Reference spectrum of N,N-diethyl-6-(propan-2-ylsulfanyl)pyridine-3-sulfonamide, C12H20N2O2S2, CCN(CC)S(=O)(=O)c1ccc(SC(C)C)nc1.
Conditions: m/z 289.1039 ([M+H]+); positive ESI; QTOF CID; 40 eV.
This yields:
68.0494 / 13.4%;
72.0809 / 100.0% C4H10N+;
78.0339 / 42.1% C5H4N+;
85.0108 / 35.1%;
99.0138 / 8.2% C4H5NS+;
100.0216 / 18.7% C4H6NS+;
111.0141 / 69.9% C5H5NS+;
112.0220 / 91.5% C5H6NS+;
127.0092 / 39.2%;
128.0170 / 56.6%;
175.9845 / 43.4% C5H6NO2S2+;
247.0583 / 9.4% C9H15N2O2S2+
CCS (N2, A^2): 167.4
